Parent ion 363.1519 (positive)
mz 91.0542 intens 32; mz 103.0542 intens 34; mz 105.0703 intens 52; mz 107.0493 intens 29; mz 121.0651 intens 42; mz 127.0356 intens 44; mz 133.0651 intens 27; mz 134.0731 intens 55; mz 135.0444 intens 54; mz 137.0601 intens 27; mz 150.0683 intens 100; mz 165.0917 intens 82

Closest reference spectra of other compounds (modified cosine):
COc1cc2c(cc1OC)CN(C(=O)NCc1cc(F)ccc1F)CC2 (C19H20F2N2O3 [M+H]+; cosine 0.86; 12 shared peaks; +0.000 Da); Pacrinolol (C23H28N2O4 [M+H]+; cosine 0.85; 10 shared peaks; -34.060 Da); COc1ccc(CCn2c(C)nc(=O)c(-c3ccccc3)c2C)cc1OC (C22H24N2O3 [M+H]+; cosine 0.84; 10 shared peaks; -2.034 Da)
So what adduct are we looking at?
[M+H]+
Candidate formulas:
C21H24ClFO2 (-0.7 ppm), C19H20F2N2O3 (+1.2 ppm), C17H22F4N2S (+1.8 ppm), C17H22N4O3S (+9.3 ppm); 90 CHNOPSFCl formulas within 10 ppm
Candidate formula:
C19H20F2N2O3
double_bond_equivalents:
10
Substructure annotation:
methoxy; urea; benzene ring; aryl fluoride
Compound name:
N-[(3,5-difluorophenyl)methyl]-6,7-dimethoxy-1,2,3,4-tetrahydroisoquinoline-2-carboxamide
Best-matching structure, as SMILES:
O(C)c1cc2c(cc1OC)CCN(C(=O)NCc1cc(F)cc(F)c1)C2
Instrument:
Bruker timsTOF Pro 2
Collision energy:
60 eV
CCS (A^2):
190.5
